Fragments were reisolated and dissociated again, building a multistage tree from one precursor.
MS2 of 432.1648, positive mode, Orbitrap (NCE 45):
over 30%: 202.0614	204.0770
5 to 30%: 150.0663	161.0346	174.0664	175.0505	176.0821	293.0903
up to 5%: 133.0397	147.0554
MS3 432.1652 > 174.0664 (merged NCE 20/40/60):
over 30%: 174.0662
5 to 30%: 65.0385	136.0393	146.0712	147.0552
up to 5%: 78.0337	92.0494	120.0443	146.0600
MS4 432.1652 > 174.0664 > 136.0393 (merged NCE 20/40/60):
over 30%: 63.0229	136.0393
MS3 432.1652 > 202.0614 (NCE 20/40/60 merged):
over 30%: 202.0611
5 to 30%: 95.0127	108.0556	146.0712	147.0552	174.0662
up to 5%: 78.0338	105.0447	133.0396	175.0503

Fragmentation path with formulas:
C21H21F3N5O2+ -(C12H13F3N2O)-> C9H8N3O+
C21H21F3N5O2+ -(C11H13F3N2)-> C10H8N3O2+
Q: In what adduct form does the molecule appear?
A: [M+H]+
Q: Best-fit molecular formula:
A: C21H20F3N5O2
Q: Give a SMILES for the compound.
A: Cn1cc(-n2cc(C(=O)N3CCN(c4cccc(C(F)(F)F)c4)CC3)ccc2=O)cn1
